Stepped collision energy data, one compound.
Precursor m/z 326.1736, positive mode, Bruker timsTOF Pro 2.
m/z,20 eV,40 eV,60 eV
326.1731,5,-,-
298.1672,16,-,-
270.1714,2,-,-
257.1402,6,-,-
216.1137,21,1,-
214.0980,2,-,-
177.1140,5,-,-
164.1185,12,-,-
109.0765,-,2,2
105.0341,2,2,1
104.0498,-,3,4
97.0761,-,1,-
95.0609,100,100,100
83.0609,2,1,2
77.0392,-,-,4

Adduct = [M+H]+
Fragments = 164.1185 C9H14N3+, 95.0609 C5H7N2+
Formula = C16H19N7O
Smiles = CC(C(=O)N(C)Cc1nccn1C)n1nnc(-c2ccccc2)n1
